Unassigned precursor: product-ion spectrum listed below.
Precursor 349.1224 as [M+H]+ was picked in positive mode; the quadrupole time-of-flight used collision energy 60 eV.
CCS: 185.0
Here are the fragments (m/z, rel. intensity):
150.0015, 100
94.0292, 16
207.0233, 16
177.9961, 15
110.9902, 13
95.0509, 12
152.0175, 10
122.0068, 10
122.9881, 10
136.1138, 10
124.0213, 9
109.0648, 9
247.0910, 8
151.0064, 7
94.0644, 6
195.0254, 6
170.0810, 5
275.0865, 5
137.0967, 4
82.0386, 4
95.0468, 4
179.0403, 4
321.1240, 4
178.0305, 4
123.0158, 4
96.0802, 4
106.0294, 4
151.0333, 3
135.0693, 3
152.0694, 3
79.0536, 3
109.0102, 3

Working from [M+H]+: M = 349.1224 - 1.0073 = 348.1151 Da.
10 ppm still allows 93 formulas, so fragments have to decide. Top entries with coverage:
C10H20N8O2S2 +0.2 ppm, 84%
C12H15F3N6O3 -1.9 ppm, 86%
C17H20N2O4S +2.1 ppm, 90%
C13H19F2N4O3P -3.3 ppm, 85%
C14H19ClF2N4O2 -3.8 ppm, 85%
C17H20N2O4S explains m/z 177.9961 as C8H4NO2S+, a fragment for which C12H15F3N6O3 has no subformula.
Preferred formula C17H20N2O4S -- +2.1 ppm, RDBE 9, strongest fragment support.
Fragment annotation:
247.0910 C13H15N2OS+, loss of C4H6O3
177.9961 C8H4NO2S+, loss of C9H17NO2
152.0175 C7H6NOS+, loss of C10H15NO3
150.0015 C7H4NOS+, loss of C10H17NO3
124.0213 C6H6NS+, loss of C11H15NO4
122.0068 C6H4NS+, loss of C11H17NO4
109.0648 C7H9O+, loss of C10H12N2O3S
Our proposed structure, O=C(c1cnc(-c2ccco2)s1)N1CCC2(CC1)CC(O)CCO2, matches the formula C17H20N2O4S.
